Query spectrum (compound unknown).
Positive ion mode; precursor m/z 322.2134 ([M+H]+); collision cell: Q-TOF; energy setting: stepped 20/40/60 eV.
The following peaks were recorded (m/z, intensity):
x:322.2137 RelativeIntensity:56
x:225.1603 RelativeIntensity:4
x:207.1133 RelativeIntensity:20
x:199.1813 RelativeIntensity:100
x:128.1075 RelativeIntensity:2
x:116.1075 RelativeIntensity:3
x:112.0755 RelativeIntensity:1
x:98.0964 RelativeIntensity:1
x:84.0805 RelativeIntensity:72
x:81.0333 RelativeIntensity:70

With [M+H]+ as the ion type, we get M = 322.2134 - 1.0073 = 321.2061.
Formula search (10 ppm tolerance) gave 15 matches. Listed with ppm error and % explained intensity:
C10H27N9OS +0.6 ppm, 100%
C17H27N3O3 +2.7 ppm, 100%
C11H28N7O2P +6.0 ppm, 93%
C10H24FN9O2 +7.5 ppm, 100%
Tied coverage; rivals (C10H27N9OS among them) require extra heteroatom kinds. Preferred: C17H27N3O3, +2.7 ppm, RDBE 6.
Breaking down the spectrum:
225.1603 C12H21N2O2+, loss of C5H7NO
207.1133 C11H15N2O2+, loss of C6H13NO
199.1813 C11H23N2O+, loss of C6H5NO2
116.1075 C6H14NO+, loss of C11H14N2O2
84.0805 C5H10N+, loss of C12H18N2O3
81.0333 C5H5O+, loss of C12H23N3O2
Which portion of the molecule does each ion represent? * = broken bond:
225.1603 *C(=O)N1CCCC1CN1CC(C)OC(C)C1
207.1133 *CC1CCCN1C(=O)NCc1ccco1
199.1813 *N1CCCC1CN1CC(C)OC(C)C1
116.1075 *N1CC(C)OC(C)C1
It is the C17H27N3O3 compound drawn as CC1CN(CC2CCCN2C(=O)NCc2ccco2)CC(C)O1.
